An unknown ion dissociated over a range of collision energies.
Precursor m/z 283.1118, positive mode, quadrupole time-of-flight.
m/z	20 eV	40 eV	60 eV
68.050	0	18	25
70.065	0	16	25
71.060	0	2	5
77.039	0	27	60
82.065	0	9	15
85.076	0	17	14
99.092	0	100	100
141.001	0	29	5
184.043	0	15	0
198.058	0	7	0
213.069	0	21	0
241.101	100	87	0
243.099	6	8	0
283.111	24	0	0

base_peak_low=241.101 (C11H17N2O2S+); base_peak_high=99.092 (C5H11N2+)
What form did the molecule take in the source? [M+H]+. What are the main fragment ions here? 241.101 C11H17N2O2S+, 213.069 C9H13N2O2S+, 184.043 C8H10NO2S+, 141.001 C6H5O2S+, 99.092 C5H11N2+, 85.076 C4H9N2+, 82.065 C5H8N+, 77.039 C6H5+. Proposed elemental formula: C13H18N2O3S. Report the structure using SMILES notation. CC(=O)N1CCCN(S(=O)(=O)c2ccccc2)CC1. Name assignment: 1-[4-(benzenesulfonyl)-1,4-diazepan-1-yl]ethan-1-one.
